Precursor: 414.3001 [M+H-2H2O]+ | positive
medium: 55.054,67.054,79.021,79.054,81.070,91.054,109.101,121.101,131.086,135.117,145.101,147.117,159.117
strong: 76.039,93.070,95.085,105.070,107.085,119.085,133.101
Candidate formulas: C26H43NO5 (-0.4 ppm), C21H44ClN5O3 (+1.5 ppm), C19H43N7O3S (-1.9 ppm); 14 CHNOPSFCl formulas within 5 ppm
Assigned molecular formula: C26H43NO5
Annotate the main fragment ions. 133.101 C10H13+, 119.085 C9H11+, 107.085 C8H11+, 105.070 C8H9+, 95.085 C7H11+, 93.070 C7H9+, 81.070 C6H9+, 76.039 C2H6NO2+
Sum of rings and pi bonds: 6
Class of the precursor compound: Lipids and lipid-like molecules > Steroids and steroid derivatives > Bile acids, alcohols and derivatives
Report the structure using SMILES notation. C1(O)CC2CC(O)CCC2(C)C2CCC3(C)C(C(C)CCC(=O)NCC(=O)O)CCC3C12
MS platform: Orbitrap ID-X
Collision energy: NCE 60
